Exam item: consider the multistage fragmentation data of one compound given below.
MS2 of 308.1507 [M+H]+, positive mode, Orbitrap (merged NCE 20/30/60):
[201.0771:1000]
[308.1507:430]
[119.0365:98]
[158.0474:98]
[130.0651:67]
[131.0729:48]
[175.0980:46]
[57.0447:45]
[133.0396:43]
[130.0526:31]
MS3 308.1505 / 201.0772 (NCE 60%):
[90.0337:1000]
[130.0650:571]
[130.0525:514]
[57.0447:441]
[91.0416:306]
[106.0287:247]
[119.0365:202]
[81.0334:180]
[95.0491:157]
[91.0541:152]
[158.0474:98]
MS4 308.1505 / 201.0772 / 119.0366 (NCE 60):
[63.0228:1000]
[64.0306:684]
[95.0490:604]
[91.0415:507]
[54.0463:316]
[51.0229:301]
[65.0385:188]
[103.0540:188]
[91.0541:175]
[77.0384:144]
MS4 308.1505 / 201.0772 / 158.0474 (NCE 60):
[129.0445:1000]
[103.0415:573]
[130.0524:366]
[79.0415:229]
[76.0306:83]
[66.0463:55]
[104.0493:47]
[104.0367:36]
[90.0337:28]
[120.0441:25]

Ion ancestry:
C17H18N5O+, minus C7H9N gives C10H9N4O+, minus C3H4N3 gives C7H5NO+
C17H18N5O+, minus C7H9N gives C10H9N4O+, minus CH3N2 gives C9H6N2O+
Predicted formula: C17H17N5O
Title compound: DDX3-IN-1
Translate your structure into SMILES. Cc1cn(-c2ccc(NC(=O)Nc3ccccc3C)cc2)nn1
